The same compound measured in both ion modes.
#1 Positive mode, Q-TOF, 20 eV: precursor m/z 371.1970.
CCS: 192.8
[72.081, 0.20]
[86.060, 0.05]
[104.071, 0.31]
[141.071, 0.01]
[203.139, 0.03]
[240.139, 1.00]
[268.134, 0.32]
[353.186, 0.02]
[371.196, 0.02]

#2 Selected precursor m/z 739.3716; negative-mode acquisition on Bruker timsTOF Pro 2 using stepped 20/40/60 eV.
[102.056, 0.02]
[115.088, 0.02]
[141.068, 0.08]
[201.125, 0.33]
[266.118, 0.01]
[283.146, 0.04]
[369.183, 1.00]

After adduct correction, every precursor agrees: 370.1897 from 371.1970 as [M+H]+, 370.1894 from 739.3716 as [2M-H]-.
Deduce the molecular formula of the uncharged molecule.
C21H26N2O4
What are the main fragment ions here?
from the [2M-H]- precursor, 369.183 C21H25N2O4-, 283.146 C17H19N2O2-, 201.125 C9H17N2O3-, 141.068 C6H9N2O2-
Canonical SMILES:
CC(CNC(=O)C(NC(=O)Cc1ccc2ccccc2c1)C(C)C)C(=O)O
